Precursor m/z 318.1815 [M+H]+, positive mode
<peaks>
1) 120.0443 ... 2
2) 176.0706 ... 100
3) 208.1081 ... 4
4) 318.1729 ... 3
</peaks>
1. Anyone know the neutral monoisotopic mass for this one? 317.1739
2. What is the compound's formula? C17H23N3O3
3. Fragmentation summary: 208.1081 C10H14N3O2+; 176.0706 C10H10NO2+
4. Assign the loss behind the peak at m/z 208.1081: C7H10O
5. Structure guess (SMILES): CCC(=O)Nc1ccc(C(=O)NNC(=O)C2CCCCC2)cc1
6. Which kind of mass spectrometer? Orbitrap ID-X
7. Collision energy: 15% (normalized)
